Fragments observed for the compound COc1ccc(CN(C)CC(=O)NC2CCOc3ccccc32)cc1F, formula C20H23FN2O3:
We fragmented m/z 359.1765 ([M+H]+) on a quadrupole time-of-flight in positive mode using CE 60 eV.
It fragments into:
# abundant [>30%]
139.056 [C8H8FO+]
# less abundant [5-30%]
77.039 [C6H5+], 96.038 [C6H5F+], 105.034, 105.071, 109.046 [C7H6F+], 124.033 [C7H5FO+]
# low abundance [<5%]
91.055 [C7H7+]
